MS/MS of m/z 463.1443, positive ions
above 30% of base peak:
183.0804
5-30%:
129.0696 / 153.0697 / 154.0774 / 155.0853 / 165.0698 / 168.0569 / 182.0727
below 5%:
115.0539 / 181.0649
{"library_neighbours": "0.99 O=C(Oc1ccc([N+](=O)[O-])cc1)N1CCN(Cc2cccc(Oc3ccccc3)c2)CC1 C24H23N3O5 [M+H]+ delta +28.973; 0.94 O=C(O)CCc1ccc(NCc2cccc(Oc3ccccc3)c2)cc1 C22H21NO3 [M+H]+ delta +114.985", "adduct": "[M+H]+", "candidate_formulas": "C18H27ClF4N2O3S (+0.7 ppm), C21H20F6N2O3 (-1.7 ppm), C15H23ClN8O7 (-1.7 ppm), C14H23FN10O3S2 (-2.1 ppm), C17H22F3N6O4P (-4.8 ppm); 161 CHNOPSFCl formulas within 5 ppm", "formula": "C21H20F6N2O3", "precursor_ion": "C21H21F6N2O3+", "class": "Diphenylethers", "groups": "tertiary amine, carbamate, benzene ring, piperazine, trifluoromethyl", "smiles": "C(=O)(OC(C(F)(F)F)C(F)(F)F)N1CCN(Cc2cccc(Oc3ccccc3)c2)CC1", "instrument": "Orbitrap ID-X", "collision_energy": "60% (normalized)"}
